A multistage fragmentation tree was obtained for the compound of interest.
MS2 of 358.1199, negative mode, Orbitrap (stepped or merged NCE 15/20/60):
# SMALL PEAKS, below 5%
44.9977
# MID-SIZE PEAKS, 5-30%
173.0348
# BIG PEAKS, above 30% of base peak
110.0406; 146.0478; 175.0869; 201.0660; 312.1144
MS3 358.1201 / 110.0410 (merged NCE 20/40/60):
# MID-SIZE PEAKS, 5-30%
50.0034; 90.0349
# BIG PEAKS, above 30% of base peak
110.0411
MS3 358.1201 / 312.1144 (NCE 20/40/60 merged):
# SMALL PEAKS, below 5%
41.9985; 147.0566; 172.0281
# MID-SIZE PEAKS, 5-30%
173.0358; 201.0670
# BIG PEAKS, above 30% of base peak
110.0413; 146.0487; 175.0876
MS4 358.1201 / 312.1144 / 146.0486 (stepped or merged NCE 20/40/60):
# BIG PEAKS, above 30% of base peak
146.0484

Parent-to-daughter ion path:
C18H17FN3O4-, minus C12H12N2O4 gives C6H5FN-
C18H17FN3O4-, minus CH2O2 gives C17H15FN3O2-, minus C9H9FNO gives C8H6N2O-
What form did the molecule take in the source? [M+HCOO]-. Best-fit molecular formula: C17H16FN3O2. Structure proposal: CCN1C(=O)Cc2cc(NC(=O)Nc3ccc(F)cc3)ccc21.
